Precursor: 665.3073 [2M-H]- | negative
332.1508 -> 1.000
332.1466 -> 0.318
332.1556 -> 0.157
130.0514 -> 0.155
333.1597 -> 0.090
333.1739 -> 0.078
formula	C18H23NO5
precursor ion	C36H45N2O10-
rdbe	8
smiles	C(=O)(O)C1CN(C(=O)C(OC2CCCC2)c2ccccc2)CCO1
name	4-[2-(cyclopentyloxy)-2-phenylacetyl]morpholine-2-carboxylic acid
instrument	Bruker timsTOF Pro 2
collision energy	40 eV
ccs	254.3
